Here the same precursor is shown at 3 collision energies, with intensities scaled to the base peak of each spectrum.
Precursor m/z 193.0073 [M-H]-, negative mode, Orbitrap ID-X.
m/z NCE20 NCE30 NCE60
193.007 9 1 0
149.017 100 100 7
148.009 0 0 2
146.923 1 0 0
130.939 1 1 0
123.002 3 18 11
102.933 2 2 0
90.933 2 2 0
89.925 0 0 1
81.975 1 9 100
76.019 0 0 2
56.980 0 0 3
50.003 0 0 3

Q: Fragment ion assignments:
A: 149.017 C7H5N2S-
Q: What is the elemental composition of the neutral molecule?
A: C8H6N2O2S
Q: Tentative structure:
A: Cc1nsc2ncc(C(=O)O)cc12
